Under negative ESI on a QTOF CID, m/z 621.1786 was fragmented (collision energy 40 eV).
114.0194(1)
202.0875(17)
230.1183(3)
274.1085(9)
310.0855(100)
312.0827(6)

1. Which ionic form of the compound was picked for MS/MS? [2M-H]-
2. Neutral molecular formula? C15H18ClNO4
3. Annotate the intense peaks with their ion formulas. 310.0855 C15H17ClNO4-; 274.1085 C15H16NO4-; 202.0875 C12H12NO2-
4. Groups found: carboxylic acid, amide, benzene ring, aryl chloride
5. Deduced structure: CC(NC(=O)C1(c2ccccc2Cl)CCOCC1)C(=O)O
